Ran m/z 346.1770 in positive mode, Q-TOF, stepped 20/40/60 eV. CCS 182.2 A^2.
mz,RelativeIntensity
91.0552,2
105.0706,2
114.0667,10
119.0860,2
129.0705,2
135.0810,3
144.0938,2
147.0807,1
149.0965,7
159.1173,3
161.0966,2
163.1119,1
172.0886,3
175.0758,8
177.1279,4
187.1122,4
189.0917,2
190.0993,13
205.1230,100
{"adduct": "[M+H]+", "neutral_mass": "345.1689", "precursor_ion": "C18H24N3O4+", "fragments": "205.1230 C13H17O2+, 187.1122 C13H15O+, 175.0758 C11H11O2+, 149.0965 C10H13O+, 114.0667 C4H8N3O+", "formula": "C18H23N3O4", "rdbe": "9", "groups": "amide, phenol, methoxy, benzene ring, pyrazole", "smiles": "COc1cn[nH]c1NC(=O)C1(C)CCc2c(C)c(O)c(C)c(C)c2O1"}
